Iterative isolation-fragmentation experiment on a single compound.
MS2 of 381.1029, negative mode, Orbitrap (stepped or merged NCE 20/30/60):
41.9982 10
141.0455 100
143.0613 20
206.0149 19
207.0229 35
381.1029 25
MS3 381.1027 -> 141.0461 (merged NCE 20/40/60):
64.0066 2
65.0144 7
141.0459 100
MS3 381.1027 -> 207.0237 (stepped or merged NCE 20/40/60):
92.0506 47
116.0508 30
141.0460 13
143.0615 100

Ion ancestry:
C19H17N4O3S- -(C10H12N2O3S)-> C9H5N2-
C19H17N4O3S- -(C10H10N2O)-> C9H7N2O2S-
Ionization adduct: [M-H]-. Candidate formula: C19H18N4O3S. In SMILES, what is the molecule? NC(=O)C1CCN(S(=O)(=O)c2cnn(-c3ccccc3)c2)c2ccccc21.
